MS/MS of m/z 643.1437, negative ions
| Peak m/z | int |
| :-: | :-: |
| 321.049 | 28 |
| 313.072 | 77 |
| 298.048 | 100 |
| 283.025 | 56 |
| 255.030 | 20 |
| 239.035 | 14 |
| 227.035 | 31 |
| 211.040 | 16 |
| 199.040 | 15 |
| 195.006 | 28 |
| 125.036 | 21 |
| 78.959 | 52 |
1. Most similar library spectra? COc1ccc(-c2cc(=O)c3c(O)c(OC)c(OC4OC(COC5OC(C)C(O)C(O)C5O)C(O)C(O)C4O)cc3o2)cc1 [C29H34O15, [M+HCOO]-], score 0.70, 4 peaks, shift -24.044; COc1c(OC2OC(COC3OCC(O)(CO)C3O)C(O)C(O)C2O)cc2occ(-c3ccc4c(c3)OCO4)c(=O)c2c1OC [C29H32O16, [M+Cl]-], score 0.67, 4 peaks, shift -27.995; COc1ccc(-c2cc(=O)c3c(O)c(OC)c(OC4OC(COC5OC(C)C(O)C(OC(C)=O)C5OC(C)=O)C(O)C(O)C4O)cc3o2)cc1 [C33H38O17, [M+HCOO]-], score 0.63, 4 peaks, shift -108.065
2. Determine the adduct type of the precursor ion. [M+Cl]-
3. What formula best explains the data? C28H32O15
4. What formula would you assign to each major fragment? 313.072 C17H13O6-, 298.048 C16H10O6-
5. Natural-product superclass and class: Shikimates and Phenylpropanoids > Isoflavonoids > Isoflavones
6. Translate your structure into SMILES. COc1ccc(-c2coc3cc(OC4OC(COC5OCC(O)C(O)C5O)C(O)C(O)C4O)c(OC)c(O)c3c2=O)cc1
7. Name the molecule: Kakkalide
8. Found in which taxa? Pueraria montana
9. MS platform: Orbitrap ID-X, MSn scans merged into one pseudo-MS2
10. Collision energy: merged NCE 20/30/40/60
